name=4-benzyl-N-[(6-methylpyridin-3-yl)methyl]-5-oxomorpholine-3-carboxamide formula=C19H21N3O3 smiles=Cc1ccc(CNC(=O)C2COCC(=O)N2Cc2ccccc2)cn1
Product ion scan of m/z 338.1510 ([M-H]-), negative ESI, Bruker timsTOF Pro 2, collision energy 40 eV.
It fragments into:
77.039|0.16
104.051|0.05
104.059|0.03
106.066|0.07
130.065|0.09
132.082|1.00
134.062|0.02
147.059|0.03
154.064|0.03
164.072|0.12
175.087|0.07
177.067|0.04
190.088|0.02
